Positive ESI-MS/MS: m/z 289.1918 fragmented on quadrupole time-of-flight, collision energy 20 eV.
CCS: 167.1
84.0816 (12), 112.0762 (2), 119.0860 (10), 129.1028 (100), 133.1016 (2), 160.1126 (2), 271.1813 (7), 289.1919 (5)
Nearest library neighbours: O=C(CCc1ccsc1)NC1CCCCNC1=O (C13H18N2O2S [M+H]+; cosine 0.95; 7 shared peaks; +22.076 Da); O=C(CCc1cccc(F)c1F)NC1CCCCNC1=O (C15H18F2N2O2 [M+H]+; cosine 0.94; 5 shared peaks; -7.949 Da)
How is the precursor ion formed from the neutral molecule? [M+H]+
Neutral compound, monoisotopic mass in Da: 288.1838
Composition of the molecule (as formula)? C17H24N2O2
Product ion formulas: 271.1813 C17H23N2O+, 129.1028 C6H13N2O+, 119.0860 C9H11+, 84.0816 C5H10N+
What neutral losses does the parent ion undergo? H2O (water) to 271.1813
Q: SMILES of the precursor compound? Cc1ccc(CCC(=O)NC2CCCCNC2=O)c(C)c1
